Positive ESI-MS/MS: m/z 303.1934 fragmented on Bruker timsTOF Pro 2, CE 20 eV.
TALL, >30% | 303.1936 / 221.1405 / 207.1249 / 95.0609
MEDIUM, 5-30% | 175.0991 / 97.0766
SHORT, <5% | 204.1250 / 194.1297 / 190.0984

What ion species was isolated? [M+H]+. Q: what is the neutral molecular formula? C15H22N6O. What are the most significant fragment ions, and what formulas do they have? 221.1405 C11H17N4O+; 207.1249 C10H15N4O+; 95.0609 C5H7N2+. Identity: 3-cyclopropyl-5-[(2S,4R)-4-methoxy-1-[(1-methyl-1H-imidazol-5-yl)methyl]pyrrolidin-2-yl]-1H-1,2,4-triazole. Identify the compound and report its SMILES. n1c(C2CC2)n[nH]c1C1CC(OC)CN1Cc1cncn1C.
